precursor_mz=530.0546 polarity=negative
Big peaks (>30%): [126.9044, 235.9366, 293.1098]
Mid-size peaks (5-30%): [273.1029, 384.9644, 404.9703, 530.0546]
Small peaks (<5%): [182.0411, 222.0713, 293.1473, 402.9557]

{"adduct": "[M-H]-", "formula": "C21H21F3IN3O2", "precursor_ion": "C21H20F3IN3O2-", "fragments": "235.9366 C6H4FIN-; 126.9044 I-", "diagnostic_ions": "126.9044 = iodide", "class": "Benzoic acids and derivatives", "groups": "amide; alcohol; secondary amine; aniline nitrogen; benzene ring; piperidine; aryl fluoride", "smiles": "O=C(c1ccc(F)c(F)c1Nc1ccc(I)cc1F)N1CC(O)(C2CCCCN2)C1", "name": "Cobimetinib", "instrument": "Orbitrap ID-X", "collision_energy": "20% (normalized)"}
